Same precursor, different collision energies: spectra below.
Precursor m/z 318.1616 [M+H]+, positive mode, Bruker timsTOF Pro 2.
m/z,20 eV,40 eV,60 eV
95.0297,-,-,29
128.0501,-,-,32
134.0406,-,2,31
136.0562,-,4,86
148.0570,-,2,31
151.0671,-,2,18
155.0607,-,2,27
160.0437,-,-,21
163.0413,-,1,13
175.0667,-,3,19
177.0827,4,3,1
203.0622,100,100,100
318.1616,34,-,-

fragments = 203.0622 C11H8FN2O+; 175.0667 C10H8FN2+; 160.0437 C9H5FN2+; 155.0607 C10H7N2+; 95.0297 C6H4F+
formula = C17H20FN3O2
smiles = Cc1c(C(=O)NCC2CCCOC2)cnn1-c1ccccc1F
name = 1-(2-fluorophenyl)-5-methyl-N-[(oxan-3-yl)methyl]-1H-pyrazole-4-carboxamide
